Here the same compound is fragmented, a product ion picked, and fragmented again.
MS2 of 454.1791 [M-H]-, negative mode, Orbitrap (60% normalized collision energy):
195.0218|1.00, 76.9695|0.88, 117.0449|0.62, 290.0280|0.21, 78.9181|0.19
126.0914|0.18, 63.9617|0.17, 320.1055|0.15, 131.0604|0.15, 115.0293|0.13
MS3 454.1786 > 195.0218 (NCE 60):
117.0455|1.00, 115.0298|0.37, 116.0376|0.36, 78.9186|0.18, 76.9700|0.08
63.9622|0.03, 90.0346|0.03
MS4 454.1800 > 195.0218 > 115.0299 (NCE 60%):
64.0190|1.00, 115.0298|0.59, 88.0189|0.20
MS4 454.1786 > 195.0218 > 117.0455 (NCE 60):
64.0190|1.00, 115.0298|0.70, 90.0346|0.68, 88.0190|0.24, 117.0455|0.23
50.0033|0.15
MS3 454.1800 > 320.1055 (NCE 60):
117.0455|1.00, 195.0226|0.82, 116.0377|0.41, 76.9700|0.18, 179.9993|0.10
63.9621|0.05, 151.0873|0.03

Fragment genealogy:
C24H28N3O4S- -(C16H21NO2)-> C8H7N2O2S- -(CH4O2S)-> C7H3N2-
What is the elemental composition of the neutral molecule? C24H29N3O4S
Proposed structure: COc1ccc(C2CC(c3cccc(NS(C)(=O)=O)c3)=NN2C(=O)C2CCCCC2)cc1
